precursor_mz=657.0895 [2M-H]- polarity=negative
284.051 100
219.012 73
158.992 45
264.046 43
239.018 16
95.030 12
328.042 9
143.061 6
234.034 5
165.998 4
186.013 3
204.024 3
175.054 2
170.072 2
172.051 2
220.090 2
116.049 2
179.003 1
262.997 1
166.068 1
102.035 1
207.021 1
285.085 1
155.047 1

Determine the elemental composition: C12H12FN3O5S
How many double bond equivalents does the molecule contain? 8
Can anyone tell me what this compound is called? 3-fluoro-4-{[1-(2-hydroxyethyl)-1H-pyrazol-4-yl]sulfamoyl}benzoic acid
Enter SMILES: O=C(O)c1ccc(S(=O)(=O)Nc2cnn(CCO)c2)c(F)c1
Which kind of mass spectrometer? Bruker timsTOF Pro 2
CE: 60 eV
Collision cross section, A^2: 228.4
